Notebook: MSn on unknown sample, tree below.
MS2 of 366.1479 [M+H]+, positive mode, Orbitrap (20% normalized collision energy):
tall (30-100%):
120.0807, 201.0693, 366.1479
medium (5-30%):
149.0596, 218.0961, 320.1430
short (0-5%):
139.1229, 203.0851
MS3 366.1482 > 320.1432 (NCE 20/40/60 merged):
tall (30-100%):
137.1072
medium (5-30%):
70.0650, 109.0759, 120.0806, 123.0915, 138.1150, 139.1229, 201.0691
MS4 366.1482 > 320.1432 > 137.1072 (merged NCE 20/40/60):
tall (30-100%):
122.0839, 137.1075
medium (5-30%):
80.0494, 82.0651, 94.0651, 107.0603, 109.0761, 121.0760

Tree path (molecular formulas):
C17H24N3O4S+ -(CH2O2)-> C16H22N3O2S+ -(C8H9NO2S)-> C8H13N2+
Question: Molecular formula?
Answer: C17H23N3O4S
Question: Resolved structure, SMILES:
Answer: CCc1nn(C)c(CC)c1S(=O)(=O)NC(C(=O)O)c1cccc(C)c1
